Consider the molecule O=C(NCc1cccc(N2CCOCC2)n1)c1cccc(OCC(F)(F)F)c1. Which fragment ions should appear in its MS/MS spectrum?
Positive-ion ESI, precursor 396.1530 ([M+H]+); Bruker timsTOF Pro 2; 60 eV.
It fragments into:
203.034	100
111.025	75
175.037	70 <C8H6F3O+>
83.030	33 <C2H5F2O+>
127.036	22
133.077	17 <C8H9N2+>
120.072	15
92.027	15
106.066	13
177.103	12
132.070	10
193.048	7
